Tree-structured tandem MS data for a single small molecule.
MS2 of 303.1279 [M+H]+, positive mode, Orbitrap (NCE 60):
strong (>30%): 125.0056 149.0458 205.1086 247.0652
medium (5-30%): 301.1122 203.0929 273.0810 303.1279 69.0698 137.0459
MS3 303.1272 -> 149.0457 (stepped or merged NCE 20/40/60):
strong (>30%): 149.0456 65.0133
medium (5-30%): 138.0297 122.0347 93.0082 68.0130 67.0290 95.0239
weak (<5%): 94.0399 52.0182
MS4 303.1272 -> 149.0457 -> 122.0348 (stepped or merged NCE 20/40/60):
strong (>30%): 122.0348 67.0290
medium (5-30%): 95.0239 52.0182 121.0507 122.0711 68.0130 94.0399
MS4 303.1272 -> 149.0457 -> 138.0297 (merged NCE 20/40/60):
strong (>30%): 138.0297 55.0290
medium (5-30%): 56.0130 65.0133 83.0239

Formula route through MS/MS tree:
C15H19N4OS+ -(C9H14S)-> C6H5N4O+ -(CHN)-> C5H4N3O+
{"formula": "C15H18N4OS", "smiles": "Cc1ccsc1C(=O)Nc1cnc(N2CCCCC2)nc1", "name": "3-METHYL-N-[2-(PIPERIDIN-1-YL)PYRIMIDIN-5-YL]THIOPHENE-2-CARBOXAMIDE"}
